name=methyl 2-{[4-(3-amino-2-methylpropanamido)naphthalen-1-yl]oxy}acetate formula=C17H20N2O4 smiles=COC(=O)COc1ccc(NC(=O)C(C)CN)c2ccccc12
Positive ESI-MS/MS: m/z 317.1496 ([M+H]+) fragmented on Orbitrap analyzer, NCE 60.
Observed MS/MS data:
mass,norm. int.,assignment
57.033,5,C3H5O+
80.013,3,
115.054,5,C9H7+
117.070,3,C9H9+
130.065,24,C9H8N+
131.073,3,C9H9N+
142.065,6,C10H8N+
143.073,10,C10H9N+
144.081,24,C10H10N+
145.065,4,C10H9O+
156.057,3,C11H8O+
158.060,100,C10H8NO+
159.068,59,C10H9NO+
160.076,3,C10H10NO+
171.068,5,C11H9NO+
172.076,52,C11H10NO+
173.060,4,C11H9O2+
182.060,4,C12H8NO+
196.076,5,C13H10NO+
197.084,2,C13H11NO+
